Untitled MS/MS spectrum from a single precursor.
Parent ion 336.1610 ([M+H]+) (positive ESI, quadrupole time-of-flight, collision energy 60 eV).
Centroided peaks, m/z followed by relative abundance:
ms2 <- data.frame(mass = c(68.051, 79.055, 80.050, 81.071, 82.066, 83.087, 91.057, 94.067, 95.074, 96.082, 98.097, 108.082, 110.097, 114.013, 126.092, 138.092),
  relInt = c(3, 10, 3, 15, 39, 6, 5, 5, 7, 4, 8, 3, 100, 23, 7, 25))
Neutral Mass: 335.1528
Precursor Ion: C14H22N7OS+
Fragments: 138.092 C8H12NO+; 114.013 C3H4N3S+; 110.097 C7H12N+; 98.097 C6H12N+; 95.074 C6H9N+; 82.066 C5H8N+; 81.071 C6H9+; 79.055 C6H7+
Formula: C14H21N7OS
Rdbe: 8
Groups: amide, tertiary amine, piperidine
Smiles: Cc1nc(C)n(CC2CCCCN2CC(=O)Nc2nncs2)n1
Name: 2-{2-[(3,5-dimethyl-1H-1,2,4-triazol-1-yl)methyl]piperidin-1-yl}-N-(1,3,4-thiadiazol-2-yl)acetamide
